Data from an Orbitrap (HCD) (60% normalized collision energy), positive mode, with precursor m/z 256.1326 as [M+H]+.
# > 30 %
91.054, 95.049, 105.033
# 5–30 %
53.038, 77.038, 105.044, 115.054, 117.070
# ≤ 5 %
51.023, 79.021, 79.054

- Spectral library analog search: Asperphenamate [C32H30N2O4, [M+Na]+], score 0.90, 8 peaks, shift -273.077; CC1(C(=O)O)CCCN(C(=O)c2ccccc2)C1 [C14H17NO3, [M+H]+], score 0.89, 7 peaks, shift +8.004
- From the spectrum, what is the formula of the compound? C16H17NO2
- Main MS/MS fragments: 105.033 C7H5O+; 91.054 C7H7+; 77.038 C6H5+
- What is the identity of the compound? N-benzoylphenylalaninol
- SMILES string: O=C(NC(CO)Cc1ccccc1)c1ccccc1
